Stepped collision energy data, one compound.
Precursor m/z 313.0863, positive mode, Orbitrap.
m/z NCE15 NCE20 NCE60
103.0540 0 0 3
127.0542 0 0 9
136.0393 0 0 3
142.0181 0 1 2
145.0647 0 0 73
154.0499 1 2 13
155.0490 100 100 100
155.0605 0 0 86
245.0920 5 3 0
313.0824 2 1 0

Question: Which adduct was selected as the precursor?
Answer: [M+H]+
Question: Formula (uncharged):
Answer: C14H12N6OS
Question: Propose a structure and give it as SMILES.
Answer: Cn1nnc(NC(=S)NC(=O)c2ccc3ccccc3c2)n1
